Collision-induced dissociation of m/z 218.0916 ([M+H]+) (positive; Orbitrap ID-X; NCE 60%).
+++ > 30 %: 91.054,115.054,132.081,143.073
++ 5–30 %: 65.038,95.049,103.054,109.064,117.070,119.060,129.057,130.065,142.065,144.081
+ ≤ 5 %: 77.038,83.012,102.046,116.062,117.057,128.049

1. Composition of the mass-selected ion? C11H12N3O2+
2. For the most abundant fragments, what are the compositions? 91.054 C7H7+, 77.038 C6H5+
3. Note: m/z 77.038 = C6H5+
4. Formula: C11H11N3O2
5. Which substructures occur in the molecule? carboxylic acid, benzene ring
6. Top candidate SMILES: Cc1ccc(-n2nnc(C(=O)O)c2C)cc1
